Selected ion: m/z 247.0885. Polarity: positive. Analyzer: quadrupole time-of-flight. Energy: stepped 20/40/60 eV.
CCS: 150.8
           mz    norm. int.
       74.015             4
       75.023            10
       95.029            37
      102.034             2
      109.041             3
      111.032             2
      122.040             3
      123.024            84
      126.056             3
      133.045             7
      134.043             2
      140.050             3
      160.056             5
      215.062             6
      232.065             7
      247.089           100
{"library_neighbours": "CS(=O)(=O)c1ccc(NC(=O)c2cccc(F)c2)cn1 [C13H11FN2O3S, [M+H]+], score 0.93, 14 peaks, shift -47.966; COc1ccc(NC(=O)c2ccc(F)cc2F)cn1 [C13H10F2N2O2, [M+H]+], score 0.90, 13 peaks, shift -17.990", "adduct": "[M+H]+", "candidate_formulas": "C6H11FN8S (+0.3 ppm), C8H14F4N2S (-0.6 ppm), C13H11FN2O2 (+3.1 ppm), C8H11F5N2O (+8.4 ppm); 20 CHNOPSFCl formulas within 10 ppm", "formula": "C13H11FN2O2", "smiles": "COc1ccc(NC(=O)c2ccccc2F)cn1"}
